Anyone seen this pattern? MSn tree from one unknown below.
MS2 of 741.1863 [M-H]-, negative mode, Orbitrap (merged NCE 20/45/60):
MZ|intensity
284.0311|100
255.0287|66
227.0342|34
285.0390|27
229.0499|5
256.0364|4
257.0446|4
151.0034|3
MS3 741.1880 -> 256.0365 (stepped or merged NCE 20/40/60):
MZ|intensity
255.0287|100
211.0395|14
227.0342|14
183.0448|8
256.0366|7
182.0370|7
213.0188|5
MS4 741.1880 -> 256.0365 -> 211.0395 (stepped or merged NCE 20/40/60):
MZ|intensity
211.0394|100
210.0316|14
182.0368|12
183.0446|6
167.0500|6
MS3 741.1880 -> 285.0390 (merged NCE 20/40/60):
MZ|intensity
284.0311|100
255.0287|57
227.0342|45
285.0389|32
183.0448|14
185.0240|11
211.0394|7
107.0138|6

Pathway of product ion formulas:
C32H37O20- -(C18H29O15)-> C14H8O5- -(CHO2)-> C13H7O3-
C32H37O20- -(C17H28O14)-> C15H9O6-
Formula: C32H38O20. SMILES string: C1(OC2OCC(O)C(O)C2O)C(OC2C(O)C(CO)OC(Oc3c(-c4ccc(O)cc4)oc4cc(O)cc(O)c4c3=O)C2O)OC(CO)C(O)C1O.
